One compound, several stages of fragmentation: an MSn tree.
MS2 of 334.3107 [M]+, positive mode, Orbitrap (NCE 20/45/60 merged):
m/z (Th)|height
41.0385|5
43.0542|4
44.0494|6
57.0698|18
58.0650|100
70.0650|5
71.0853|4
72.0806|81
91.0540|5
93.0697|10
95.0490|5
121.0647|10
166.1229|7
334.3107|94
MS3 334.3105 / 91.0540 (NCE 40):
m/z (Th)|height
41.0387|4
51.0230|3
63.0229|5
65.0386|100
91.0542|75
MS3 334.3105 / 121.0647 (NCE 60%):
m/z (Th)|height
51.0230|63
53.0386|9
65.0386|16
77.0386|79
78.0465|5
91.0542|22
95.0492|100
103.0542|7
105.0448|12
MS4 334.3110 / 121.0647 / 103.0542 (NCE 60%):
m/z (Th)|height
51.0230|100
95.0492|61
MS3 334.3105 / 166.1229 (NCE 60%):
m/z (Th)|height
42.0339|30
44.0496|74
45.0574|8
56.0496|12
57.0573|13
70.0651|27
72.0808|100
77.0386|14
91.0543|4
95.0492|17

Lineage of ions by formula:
C22H40NO+, minus C15H33NO gives C7H7+
C22H40NO+, minus C14H31N gives C8H9O+, minus H2O gives C8H7+
C22H40NO+, minus C12H24 gives C10H16NO+
Q: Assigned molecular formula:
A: C22H40NO+
Q: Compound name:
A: Domiphen
Q: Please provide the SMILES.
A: CCCCCCCCCCCC[N+](C)(C)CCOc1ccccc1
